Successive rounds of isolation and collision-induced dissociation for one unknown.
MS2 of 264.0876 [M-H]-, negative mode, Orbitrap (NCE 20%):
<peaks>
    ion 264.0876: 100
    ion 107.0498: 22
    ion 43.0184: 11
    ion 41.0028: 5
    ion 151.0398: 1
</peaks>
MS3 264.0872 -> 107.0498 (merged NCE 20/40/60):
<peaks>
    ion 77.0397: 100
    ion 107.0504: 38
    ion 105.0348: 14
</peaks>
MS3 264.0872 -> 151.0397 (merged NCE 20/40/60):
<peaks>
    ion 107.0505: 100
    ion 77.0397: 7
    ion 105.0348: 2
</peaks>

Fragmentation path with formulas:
C13H14NO5- -(C6H7NO4)-> C7H7O-
1. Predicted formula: C13H15NO5
2. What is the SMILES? O=C(O)C1CN(C(=O)OCc2ccccc2)CCO1
